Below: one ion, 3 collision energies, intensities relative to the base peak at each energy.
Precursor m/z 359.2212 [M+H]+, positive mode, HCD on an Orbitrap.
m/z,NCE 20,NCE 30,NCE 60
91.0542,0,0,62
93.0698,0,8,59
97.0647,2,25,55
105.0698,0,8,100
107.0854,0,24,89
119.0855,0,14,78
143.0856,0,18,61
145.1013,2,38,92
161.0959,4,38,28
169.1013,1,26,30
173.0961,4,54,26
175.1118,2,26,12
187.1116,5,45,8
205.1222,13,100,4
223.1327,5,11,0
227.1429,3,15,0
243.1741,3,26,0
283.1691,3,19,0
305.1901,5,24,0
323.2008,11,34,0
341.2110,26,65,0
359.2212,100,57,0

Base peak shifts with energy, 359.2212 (C22H31O4+) first, then 105.0698 (C8H9+) at the top of the ramp.
Formula: C22H30O4
Smiles: CC12CCC(=O)C=C1C=CC1C2CCC2(C)C1CCC2(O)CCC(=O)O
Name: Canrenoic acid
